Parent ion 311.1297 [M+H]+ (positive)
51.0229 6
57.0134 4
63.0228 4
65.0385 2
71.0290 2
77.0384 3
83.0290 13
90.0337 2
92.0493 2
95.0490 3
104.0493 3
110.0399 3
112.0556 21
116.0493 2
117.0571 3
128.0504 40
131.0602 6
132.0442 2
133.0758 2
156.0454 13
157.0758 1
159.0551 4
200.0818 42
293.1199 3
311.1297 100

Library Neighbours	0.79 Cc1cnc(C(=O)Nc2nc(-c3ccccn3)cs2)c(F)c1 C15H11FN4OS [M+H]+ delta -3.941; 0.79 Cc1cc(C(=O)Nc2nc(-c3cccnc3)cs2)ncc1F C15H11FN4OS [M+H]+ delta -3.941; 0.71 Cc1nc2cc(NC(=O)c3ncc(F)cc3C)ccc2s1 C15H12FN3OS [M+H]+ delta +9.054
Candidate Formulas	C9H16F6N4O (-1.3 ppm), C17H15FN4O (-1.8 ppm), C14H24F2OS2 (-4.0 ppm); 20 CHNOPSFCl formulas within 5 ppm
Formula	C17H15FN4O
Fragments	200.0818 C11H10N3O+, 112.0556 C6H7FN+, 110.0399 C6H5FN+
Smiles	Cc1cc(NC(=O)c2ccc(F)c(C)n2)n(-c2ccccc2)n1
Instrument	Orbitrap ID-X, MSn scans merged into one pseudo-MS2
Collision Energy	NCE 20/40/45/60 merged
